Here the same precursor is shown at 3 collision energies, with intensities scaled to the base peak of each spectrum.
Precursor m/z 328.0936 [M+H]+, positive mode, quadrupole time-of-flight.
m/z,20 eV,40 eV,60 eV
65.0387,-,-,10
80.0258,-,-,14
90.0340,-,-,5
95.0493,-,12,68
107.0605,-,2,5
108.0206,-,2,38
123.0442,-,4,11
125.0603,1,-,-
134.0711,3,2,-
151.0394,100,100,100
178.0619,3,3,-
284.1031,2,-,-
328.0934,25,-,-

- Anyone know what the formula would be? C16H13N3O5
- SMILES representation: COc1ccc(C(=O)Nc2cccc(-c3noc(=O)[nH]3)c2)c(O)c1
